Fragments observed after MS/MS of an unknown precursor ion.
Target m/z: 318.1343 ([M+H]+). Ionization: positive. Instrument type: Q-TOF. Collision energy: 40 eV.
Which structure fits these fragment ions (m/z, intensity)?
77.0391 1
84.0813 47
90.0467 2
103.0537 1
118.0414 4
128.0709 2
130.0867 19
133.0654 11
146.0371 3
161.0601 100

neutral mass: 317.1263
precursor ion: C17H20NO5+
fragments: 161.0601 C10H9O2+; 133.0654 C9H9O+; 130.0867 C6H12NO2+; 118.0414 C8H6O+; 84.0813 C5H10N+
formula: C17H19NO5
groups: carboxylic acid; amide; methoxy; benzene ring; piperidine; furan
smiles: c1cc(OC)cc2occ(CC(=O)N3CCCCC3C(=O)O)c12
